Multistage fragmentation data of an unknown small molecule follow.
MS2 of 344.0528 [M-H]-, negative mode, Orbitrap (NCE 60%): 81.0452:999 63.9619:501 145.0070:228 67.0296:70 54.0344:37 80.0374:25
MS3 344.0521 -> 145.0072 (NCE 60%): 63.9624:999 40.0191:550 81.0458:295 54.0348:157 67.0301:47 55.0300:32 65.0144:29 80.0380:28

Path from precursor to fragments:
C13H12F2N3O4S- -(C9H7F2NO2)-> C4H5N2O2S-
FORMULA	C13H13F2N3O4S
SMILES	CN(C(C(=O)O)c1c(F)cccc1F)S(=O)(=O)c1cn(C)cn1
